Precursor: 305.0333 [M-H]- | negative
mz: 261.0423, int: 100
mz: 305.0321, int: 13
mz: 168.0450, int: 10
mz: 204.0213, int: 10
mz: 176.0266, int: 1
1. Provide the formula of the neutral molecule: C14H11ClN2O4
2. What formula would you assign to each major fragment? 204.0213 C11H7ClNO-; 168.0450 C11H6NO-
3. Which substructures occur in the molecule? carboxylic acid; amide; benzene ring; pyridine; aryl chloride
4. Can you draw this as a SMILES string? O=C(O)CNC(=O)c1ncc(-c2cccc(Cl)c2)cc1O
5. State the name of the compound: Vadadustat
6. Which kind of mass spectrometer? Orbitrap ID-X
7. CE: stepped or merged NCE 15/20/60
